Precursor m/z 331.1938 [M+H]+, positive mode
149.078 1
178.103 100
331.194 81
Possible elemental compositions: C18H23FN4O (+2.8 ppm), C10H22N10O3 (-3.4 ppm), C19H32Cl2 (-4.8 ppm), C13H29F2N2O3P (-5.6 ppm); 28 CHNOPSFCl formulas within 10 ppm
Anyone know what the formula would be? C18H23FN4O
Identify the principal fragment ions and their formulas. 178.103 C11H13FN+
List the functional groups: amide, tertiary amine, benzene ring, pyrrolidine, pyrazole, aryl fluoride
Exam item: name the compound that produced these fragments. 2-[3-(3-fluorophenyl)pyrrolidin-1-yl]-N-(1,3,5-trimethyl-1H-pyrazol-4-yl)acetamide
Output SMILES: Cc1nn(C)c(C)c1NC(=O)CN1CCC(c2cccc(F)c2)C1
Which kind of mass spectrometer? Bruker timsTOF Pro 2
Energy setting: 20 eV
Collision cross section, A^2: 184.7
